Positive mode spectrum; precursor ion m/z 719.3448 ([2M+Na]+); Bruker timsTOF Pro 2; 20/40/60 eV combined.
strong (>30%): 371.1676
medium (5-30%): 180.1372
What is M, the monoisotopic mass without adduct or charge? 348.1773
Formula: C15H23F3N4O2
State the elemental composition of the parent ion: C30H46F6N8NaO4+
